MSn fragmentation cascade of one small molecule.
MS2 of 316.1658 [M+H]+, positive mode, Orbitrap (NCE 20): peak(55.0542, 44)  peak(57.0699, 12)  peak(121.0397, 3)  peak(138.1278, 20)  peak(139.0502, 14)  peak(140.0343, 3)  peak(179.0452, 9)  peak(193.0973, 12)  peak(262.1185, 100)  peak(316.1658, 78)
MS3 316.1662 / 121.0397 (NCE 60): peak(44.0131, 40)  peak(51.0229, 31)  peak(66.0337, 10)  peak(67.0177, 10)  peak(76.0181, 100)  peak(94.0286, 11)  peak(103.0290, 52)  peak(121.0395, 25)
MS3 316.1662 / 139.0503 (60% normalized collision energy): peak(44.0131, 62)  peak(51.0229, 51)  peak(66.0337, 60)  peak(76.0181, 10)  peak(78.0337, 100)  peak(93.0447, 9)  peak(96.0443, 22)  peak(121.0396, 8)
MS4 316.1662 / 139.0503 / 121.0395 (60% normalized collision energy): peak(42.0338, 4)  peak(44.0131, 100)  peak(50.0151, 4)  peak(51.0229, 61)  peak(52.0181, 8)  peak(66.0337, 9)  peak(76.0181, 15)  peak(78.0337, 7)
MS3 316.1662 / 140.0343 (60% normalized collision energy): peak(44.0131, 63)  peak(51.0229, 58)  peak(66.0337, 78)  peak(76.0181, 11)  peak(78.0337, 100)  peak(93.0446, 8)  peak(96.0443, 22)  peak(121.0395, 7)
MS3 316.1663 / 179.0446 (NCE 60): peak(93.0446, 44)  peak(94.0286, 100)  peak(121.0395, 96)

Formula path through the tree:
C17H22N3O3+, minus C11H17NO2 gives C6H5N2O+
C17H22N3O3+, minus C11H15NO gives C6H7N2O2+, minus H2O gives C6H5N2O+
Q: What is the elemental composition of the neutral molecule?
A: C17H21N3O3
Q: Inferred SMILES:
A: CC(C)(C)c1cc(NC(=O)c2ccnc(OCC3CC3)c2)on1
